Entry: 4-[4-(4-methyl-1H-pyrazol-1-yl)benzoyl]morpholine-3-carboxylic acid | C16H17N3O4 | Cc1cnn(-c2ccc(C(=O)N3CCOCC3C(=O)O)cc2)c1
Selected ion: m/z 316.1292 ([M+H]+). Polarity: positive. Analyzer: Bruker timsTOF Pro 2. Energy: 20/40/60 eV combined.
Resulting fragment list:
Product m/z,Intensity (%)
103.0548,3
130.0659,8
142.0535,5
156.0682,4
157.0764,12
185.0716,100
203.0826,5
316.1308,10
Ion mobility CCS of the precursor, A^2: 182.5
